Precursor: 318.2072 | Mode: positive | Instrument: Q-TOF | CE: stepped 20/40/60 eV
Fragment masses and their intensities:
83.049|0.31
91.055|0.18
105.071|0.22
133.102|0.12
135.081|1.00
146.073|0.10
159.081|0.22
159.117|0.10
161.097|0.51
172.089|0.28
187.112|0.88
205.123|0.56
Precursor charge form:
[M+H]+
Neutral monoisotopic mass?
317.1991
Going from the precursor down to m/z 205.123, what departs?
C6H11NO
Molecular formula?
C19H27NO3
Notes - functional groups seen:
amide; benzene ring
Output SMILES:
c1(CNC(=O)C2CCCC2)ccc(C)cc1OCC1CCOC1
Which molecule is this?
N-({4-methyl-2-[(oxolan-3-yl)methoxy]phenyl}methyl)cyclopentanecarboxamide
